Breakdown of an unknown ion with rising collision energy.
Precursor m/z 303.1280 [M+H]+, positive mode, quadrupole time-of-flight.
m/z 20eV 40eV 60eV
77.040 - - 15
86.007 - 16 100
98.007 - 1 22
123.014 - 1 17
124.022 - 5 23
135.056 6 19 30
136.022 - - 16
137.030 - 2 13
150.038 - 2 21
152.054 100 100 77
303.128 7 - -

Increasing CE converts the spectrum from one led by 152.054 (C8H10NS+) to one led by 86.007 (C3H4NS+).
Determine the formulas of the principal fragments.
152.054 C8H10NS+, 150.038 C8H8NS+, 137.030 C7H7NS+, 136.022 C7H6NS+, 135.056 C7H7N2O+, 124.022 C6H6NS+, 123.014 C6H5NS+, 98.007 C4H4NS+
Anyone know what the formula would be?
C15H18N4OS
Putative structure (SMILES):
n1[nH]c(C2CC2)cc1C(=O)NC1(c2nccs2)CCCC1
